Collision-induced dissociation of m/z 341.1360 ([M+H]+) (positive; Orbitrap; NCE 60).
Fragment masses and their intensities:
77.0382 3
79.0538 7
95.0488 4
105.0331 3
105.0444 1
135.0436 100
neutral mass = 340.1284
precursor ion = C16H17N6O3+
fragments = 135.0436 C8H7O2+, 105.0331 C7H5O+, 95.0488 C6H7O+, 79.0538 C6H7+
diagnostic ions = 135.0436 = methylenedioxybenzyl or methoxybenzoyl, 77.0382 = phenyl
formula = C16H16N6O3
rdbe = 12
groups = alcohol; benzene ring; pyrimidine
smiles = OCCNc1nc(NCc2ccc3c(c2)OCO3)nc2nccnc12
name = 2-({2-[(1,3-benzodioxol-5-ylmethyl)amino]pteridin-4-yl}amino)ethanol
